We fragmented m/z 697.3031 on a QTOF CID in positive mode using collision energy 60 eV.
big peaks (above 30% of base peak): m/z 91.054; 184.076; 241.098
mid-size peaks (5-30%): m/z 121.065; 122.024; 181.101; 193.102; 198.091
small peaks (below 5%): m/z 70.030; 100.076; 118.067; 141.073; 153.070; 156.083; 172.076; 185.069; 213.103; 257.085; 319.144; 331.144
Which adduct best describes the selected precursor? [2M+H]+
Formula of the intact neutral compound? C21H20N2O3
Precursor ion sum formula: C42H41N4O6+
Which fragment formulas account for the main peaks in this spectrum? 241.098 C14H13N2O2+, 193.102 C15H13+, 91.054 C7H7+
Do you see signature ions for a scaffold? 91.054 = benzyl/tropylium
Q: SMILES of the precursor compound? O=C(NCc1cccc(COCc2ccccc2)c1)c1cc[nH]c(=O)c1
